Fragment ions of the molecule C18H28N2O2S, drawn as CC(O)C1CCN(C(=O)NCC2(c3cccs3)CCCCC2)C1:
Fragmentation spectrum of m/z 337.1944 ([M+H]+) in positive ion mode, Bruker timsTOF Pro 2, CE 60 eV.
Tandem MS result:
69.0702 : 21, 79.0547 : 16, 81.0705 : 30, 96.0816 : 10, 97.0113 : 88, 98.0972 : 100, 99.0810 : 10, 142.0857 : 10.
